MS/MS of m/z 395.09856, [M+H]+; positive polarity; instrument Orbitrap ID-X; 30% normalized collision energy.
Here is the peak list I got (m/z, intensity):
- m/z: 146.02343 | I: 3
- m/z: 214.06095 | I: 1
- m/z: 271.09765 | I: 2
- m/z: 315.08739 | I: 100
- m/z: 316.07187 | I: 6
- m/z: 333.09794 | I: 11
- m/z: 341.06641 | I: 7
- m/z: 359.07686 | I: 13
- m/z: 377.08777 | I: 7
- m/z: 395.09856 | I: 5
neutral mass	394.0913
formula	C19H14N4O6
fragments	359.07686 C19H11N4O4+; 333.09794 C18H13N4O3+; 315.08739 C18H11N4O2+
groups	carboxylic acid; aniline nitrogen; benzene ring; pyrimidine
smiles	OC(=O)c1cc(Nc2ccccc2C(=O)O)nc(Nc2ccccc2C(=O)O)n1
